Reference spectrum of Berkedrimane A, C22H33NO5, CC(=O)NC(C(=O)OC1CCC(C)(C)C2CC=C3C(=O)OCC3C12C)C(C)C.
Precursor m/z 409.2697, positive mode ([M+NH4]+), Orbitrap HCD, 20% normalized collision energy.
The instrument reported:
# Product m/z | RA
114.0915 | 0.158
118.0865 | 0.050
142.0865 | 0.229
160.0971 | 0.921
233.1542 | 1.000
392.2441 | 0.288
